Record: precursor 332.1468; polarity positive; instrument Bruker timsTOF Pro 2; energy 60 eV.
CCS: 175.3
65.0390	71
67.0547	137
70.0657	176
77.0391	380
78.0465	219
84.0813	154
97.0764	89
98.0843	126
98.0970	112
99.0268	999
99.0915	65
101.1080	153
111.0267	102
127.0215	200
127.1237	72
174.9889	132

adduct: [M+H]+
formula: C14H25N3O2S2
smiles: C(NS(=O)(=O)c1ccc(CC)s1)C(C)N1CCN(C)CC1
